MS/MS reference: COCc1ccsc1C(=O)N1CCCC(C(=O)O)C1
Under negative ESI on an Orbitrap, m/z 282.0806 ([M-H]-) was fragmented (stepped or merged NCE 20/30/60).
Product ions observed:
MZ: 282.0804; relInt: 36 | MZ: 238.0904; relInt: 36 | MZ: 171.0118; relInt: 4 | MZ: 127.0219; relInt: 100 | MZ: 94.9956; relInt: 6
